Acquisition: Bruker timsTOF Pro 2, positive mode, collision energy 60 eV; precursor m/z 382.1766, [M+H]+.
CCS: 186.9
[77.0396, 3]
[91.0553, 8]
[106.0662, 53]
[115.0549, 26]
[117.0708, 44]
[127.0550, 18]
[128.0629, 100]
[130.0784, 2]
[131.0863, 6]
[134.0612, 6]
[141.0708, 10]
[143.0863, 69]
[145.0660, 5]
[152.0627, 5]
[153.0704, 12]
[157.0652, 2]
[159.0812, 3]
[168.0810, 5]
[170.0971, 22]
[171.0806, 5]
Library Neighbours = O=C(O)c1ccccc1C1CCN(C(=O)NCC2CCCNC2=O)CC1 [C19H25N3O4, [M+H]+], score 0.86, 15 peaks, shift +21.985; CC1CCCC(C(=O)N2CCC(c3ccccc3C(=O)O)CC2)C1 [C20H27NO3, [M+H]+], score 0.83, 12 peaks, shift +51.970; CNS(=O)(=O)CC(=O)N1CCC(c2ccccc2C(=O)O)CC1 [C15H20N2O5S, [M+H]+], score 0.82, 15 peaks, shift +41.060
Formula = C21H23N3O4
Fragments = 143.0863 C11H11+, 128.0629 C10H8+, 106.0662 C7H8N+
Name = 2-(1-{[(4-carbamoylphenyl)methyl]carbamoyl}piperidin-4-yl)benzoic acid
Smiles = NC(=O)c1ccc(CNC(=O)N2CCC(c3ccccc3C(=O)O)CC2)cc1
